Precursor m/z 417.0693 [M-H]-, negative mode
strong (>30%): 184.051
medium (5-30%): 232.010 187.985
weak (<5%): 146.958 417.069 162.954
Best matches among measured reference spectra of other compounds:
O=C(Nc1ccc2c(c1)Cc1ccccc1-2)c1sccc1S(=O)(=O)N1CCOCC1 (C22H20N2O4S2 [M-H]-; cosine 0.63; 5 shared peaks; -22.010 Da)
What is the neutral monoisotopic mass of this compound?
418.0769
Best-fit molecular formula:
C18H18N4O4S2
Formula, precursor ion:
C18H17N4O4S2-
Which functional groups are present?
amide, sulfonamide, benzene ring, morpholine, thiophene, pyrazole
Top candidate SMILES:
O=C(Nc1cccc(-c2ccn[nH]2)c1)c1sccc1S(=O)(=O)N1CCOCC1
MS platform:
Bruker timsTOF Pro 2
CE:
20 eV
CCS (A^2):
194.7
